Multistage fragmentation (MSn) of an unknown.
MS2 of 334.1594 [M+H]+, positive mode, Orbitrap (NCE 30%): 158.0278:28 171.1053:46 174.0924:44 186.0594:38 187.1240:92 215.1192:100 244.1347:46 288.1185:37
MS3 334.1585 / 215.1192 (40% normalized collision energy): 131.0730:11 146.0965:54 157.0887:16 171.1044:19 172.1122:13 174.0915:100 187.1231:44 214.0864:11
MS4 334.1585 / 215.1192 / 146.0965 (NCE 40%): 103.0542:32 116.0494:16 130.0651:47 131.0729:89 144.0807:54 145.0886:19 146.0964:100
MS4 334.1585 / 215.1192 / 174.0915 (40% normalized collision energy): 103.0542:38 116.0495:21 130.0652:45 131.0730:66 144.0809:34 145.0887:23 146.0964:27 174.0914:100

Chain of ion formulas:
C17H24N3O2S+, minus C4H9NOS gives C13H15N2O+, minus C2H3N gives C11H12NO+
FORMULA: C17H23N3O2S
SMILES: CCOC(=O)C1=C(C)NC(SC)=NC1c1ccc(N(C)C)cc1
NAME: ethyl 4-[4-(dimethylamino)phenyl]-6-methyl-2-(methylsulfanyl)-1,4-dihydropyrimidine-5-carboxylate
